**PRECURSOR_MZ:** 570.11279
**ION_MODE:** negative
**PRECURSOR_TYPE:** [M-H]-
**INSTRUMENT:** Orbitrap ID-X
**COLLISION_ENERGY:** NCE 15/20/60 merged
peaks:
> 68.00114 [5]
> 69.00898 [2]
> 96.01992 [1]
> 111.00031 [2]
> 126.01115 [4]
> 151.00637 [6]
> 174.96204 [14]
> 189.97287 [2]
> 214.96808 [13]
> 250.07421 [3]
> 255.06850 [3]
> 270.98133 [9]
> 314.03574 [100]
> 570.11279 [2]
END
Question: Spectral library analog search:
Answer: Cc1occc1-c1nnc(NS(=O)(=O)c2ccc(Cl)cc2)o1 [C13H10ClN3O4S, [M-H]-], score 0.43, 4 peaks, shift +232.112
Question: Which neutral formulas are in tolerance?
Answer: C25H17N9O8 (+0.1 ppm), C27H27Cl2N5O3S (-1.9 ppm), C23H22ClF4N7O2S (+3.6 ppm), C22H22F4N7O3PS (+3.9 ppm); 358 CHNOPSFCl formulas within 5 ppm
Question: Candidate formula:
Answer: C27H27Cl2N5O3S
Question: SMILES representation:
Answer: c1cc(Cl)ccc1S(=O)(=O)NC(=NC(C(N)=O)C(C)C)N1CC(c2ccccc2)C(c2ccc(Cl)cc2)=N1
